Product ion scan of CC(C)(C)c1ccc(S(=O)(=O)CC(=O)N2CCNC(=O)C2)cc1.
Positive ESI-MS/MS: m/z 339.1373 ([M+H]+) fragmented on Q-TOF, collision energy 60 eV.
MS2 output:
# over 30%
85.0529 [C4H7NO+], 91.0546, 101.0715 [C4H9N2O+], 105.0706, 133.1018 [C10H13+], 166.0457 [C9H10OS+]
# 5 to 30%
72.0452 [C3H6NO+], 73.0771 [C3H9N2+], 77.0391 [C6H5+], 79.0547 [C6H7+], 93.0703, 99.0555 [C4H7N2O+], 103.0545, 115.0547 [C9H7+], 117.0704 [C9H9+], 118.0785 [C9H10+], 131.0859 [C10H11+], 138.0139 [C7H6OS+], 161.1078, 181.0686 [C10H13OS+]
CCS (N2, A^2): 183.5
